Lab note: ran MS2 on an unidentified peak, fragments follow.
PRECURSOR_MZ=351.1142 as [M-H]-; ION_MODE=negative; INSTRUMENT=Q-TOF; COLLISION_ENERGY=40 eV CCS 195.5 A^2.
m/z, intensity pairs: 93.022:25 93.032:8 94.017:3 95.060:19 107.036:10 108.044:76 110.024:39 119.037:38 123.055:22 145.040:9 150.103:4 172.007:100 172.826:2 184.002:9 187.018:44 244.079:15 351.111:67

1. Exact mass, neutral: 352.1205
2. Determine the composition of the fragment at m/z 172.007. C6H6NO3S-
3. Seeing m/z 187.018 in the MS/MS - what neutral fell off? C9H12N2O
4. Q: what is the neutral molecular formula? C15H20N4O4S
5. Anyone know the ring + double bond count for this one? 8
6. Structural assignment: COc1cncc(S(=O)(=O)NC2CCOC2c2cnn(C)c2C)c1
